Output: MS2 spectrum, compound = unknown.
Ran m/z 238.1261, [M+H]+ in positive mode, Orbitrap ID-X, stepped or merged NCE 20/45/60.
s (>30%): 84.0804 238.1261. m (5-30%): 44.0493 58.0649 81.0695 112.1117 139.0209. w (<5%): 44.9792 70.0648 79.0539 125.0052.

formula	C13H19NOS
smiles	CN1CCCC1CCSc1ccc(O)cc1
